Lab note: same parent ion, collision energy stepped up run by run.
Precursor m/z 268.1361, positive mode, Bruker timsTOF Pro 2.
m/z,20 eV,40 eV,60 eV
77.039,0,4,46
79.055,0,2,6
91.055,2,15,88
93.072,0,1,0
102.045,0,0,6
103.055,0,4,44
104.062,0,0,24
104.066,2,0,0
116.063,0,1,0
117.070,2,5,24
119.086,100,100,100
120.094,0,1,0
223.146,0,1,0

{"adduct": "[M+H]+", "fragments": "119.086 C9H11+, 117.070 C9H9+, 104.062 C8H8+, 103.055 C8H7+, 91.055 C7H7+, 77.039 C6H5+", "formula": "C14H21NO2S", "smiles": "CCCNC(=O)CS(=O)Cc1cc(C)ccc1C"}
